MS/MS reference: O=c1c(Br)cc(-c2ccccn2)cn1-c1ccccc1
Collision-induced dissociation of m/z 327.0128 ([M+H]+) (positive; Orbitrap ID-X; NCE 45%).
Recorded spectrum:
1) 95.049/87
2) 104.049/421
3) 105.045/38
4) 117.057/47
5) 145.052/47
6) 192.081/20
7) 218.084/32
8) 219.092/299
9) 220.100/128
10) 223.971/999
11) 247.087/336
12) 248.094/64
13) 327.013/362
